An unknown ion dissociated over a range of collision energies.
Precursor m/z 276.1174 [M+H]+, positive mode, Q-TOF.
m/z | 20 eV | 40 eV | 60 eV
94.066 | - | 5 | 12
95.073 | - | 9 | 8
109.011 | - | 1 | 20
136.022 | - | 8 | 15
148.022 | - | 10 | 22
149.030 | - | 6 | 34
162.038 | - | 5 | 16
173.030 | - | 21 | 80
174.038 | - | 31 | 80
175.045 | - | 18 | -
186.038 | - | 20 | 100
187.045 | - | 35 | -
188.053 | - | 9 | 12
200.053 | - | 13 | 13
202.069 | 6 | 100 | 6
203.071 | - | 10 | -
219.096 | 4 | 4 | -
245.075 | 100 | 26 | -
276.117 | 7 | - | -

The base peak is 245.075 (C13H13N2OS+) when the collision energy is low and 186.038 (C11H8NS+) when it is high.
{"fragments": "245.075 C13H13N2OS+; 202.069 C12H12NS+; 200.053 C12H10NS+; 188.053 C11H10NS+; 187.045 C11H9NS+; 186.038 C11H8NS+; 175.045 C10H9NS+; 174.038 C10H8NS+", "formula": "C14H17N3OS", "smiles": "CNC(=O)N1CCC(c2nc3ccccc3s2)CC1"}
